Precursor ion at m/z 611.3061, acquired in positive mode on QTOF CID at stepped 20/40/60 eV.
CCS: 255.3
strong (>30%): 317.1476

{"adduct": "[2M+Na]+", "formula": "C15H22N2O4", "precursor_ion": "C30H44N4NaO8+"}
